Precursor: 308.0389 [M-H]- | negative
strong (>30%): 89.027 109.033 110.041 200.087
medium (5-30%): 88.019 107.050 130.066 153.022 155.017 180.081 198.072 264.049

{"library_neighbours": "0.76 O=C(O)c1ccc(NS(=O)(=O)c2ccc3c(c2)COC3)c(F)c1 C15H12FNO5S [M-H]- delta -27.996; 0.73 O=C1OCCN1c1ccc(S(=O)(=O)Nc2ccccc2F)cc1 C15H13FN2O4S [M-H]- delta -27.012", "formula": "C14H12FNO4S", "precursor_ion": "C14H11FNO4S-", "neutral_losses": "CO2 (carbon dioxide) to 264.049", "smiles": "Cc1cccc(S(=O)(=O)Nc2ccc(C(=O)O)c(F)c2)c1", "instrument": "Orbitrap ID-X", "collision_energy": "NCE 60"}
